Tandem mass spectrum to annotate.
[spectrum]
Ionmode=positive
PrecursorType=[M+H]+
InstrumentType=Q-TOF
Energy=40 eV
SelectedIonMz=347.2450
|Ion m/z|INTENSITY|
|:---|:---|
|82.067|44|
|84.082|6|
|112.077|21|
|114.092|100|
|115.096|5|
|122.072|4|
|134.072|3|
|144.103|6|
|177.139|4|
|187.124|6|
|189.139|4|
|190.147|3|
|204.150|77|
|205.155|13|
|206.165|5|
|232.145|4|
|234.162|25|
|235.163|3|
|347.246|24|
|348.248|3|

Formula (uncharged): C19H30N4O2. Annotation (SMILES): COC1CC(C(=O)NCc2ccnc(N3CCCCCC3)c2)N(C)C1. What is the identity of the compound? (2S,4S)-N-{[2-(azepan-1-yl)pyridin-4-yl]methyl}-4-methoxy-1-methylpyrrolidine-2-carboxamide.
